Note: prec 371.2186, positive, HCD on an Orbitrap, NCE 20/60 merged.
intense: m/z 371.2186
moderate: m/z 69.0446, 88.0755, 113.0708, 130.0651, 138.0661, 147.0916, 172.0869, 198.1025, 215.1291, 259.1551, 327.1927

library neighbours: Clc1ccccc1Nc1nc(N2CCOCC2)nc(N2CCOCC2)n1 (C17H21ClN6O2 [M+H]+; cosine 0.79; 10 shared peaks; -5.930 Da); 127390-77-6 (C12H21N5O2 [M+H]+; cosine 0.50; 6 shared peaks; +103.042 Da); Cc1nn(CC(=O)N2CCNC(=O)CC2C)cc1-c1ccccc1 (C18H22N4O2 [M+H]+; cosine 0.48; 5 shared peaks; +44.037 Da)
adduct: [M+H]+
neutral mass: 370.2117
formula: C19H26N6O2
fragments: 327.1927 C17H23N6O+, 88.0755 C4H10NO+
groups: aniline nitrogen, benzene ring, morpholine
smiles: Cc1ccc(C)c(Nc2nc(N3CCOCC3)nc(N3CCOCC3)n2)c1
